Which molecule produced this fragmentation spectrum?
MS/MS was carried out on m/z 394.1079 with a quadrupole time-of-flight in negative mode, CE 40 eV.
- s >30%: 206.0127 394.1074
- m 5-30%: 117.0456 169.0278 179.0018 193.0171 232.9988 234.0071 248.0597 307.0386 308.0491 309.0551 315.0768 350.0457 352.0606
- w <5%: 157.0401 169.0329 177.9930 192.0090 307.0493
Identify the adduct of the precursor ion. [M-H]-
What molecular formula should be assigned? C20H18ClN5O2
Write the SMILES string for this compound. CCCN(Cc1nc2cc(Cl)ccc2c(=O)[nH]1)C(=O)c1ccn2ccnc2c1
Best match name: N-[(7-chloro-4-oxo-3,4-dihydroquinazolin-2-yl)methyl]-N-propylimidazo[1,2-a]pyridine-7-carboxamide
